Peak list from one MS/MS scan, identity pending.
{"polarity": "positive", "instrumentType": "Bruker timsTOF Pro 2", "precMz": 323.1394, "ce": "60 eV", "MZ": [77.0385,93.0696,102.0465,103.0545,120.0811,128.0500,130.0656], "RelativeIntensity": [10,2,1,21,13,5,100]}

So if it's [M+H]+, the molecule itself is 323.1394 - 1.0073 = 322.1321 Da.
Candidates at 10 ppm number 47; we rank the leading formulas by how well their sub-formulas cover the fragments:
C12H18N8OS -0.9 ppm, 100%
C19H18N2O3 +1.2 ppm, 100%
C17H20F2N2S +1.9 ppm, 100%
C17H15FN6 -6.5 ppm, 100%
Fragment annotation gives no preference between C19H18N2O3 and C17H15FN6; C19H18N2O3 is the formula (+1.2 ppm, RDBE 12).
Interpreting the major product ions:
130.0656 C9H8N+, loss of C10H11NO3; indolylmethyl (quinolinium)
128.0500 C9H6N+, loss of C10H13NO3
120.0811 C8H10N+, loss of C11H9NO3; phenylalanine immonium
103.0545 C8H7+, loss of C11H12N2O3
77.0385 C6H5+, loss of C13H14N2O3; phenyl
Suggested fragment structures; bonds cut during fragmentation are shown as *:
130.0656 *Cc1c[nH]c2ccccc12
128.0500 *Cc1c[nH]c2ccccc12
120.0811 *NC(*)Cc1ccccc1
103.0545 *C(*)Cc1ccccc1
Solution: indole-3-acetyl-phenylalanine (C19H18N2O3), SMILES O=C(Cc1c[nH]c2ccccc12)NC(Cc1ccccc1)C(=O)O.
